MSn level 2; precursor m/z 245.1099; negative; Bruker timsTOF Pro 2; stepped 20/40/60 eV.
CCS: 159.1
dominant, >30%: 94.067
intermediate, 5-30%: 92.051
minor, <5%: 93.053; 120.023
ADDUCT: [M-H]-
FORMULA: C14H15FN2O
SMILES: N#CC1(C(=O)NCc2ccc(F)cc2)CCCC1
